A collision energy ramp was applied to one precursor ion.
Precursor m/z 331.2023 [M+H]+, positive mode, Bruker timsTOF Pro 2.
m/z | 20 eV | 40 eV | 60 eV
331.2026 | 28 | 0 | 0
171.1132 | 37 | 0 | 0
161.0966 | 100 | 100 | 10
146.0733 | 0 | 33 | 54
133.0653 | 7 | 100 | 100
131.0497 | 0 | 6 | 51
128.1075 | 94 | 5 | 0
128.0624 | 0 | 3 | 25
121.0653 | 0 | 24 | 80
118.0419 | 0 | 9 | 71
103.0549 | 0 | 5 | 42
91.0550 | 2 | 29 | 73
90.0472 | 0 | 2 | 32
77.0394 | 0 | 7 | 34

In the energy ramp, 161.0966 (C11H13O+) starts as the base peak and 133.0653 (C9H9O+) ends as it.
What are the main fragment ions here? 171.1132 C8H15N2O2+; 161.0966 C11H13O+; 146.0733 C10H10O+; 133.0653 C9H9O+; 131.0497 C9H7O+; 128.1075 C7H14NO+; 128.0624 C10H8+; 121.0653 C8H9O+
Which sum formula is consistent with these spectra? C19H26N2O3
2D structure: C=CC1OCCC1CNC(=O)NC1(c2cccc(OC)c2)CCC1
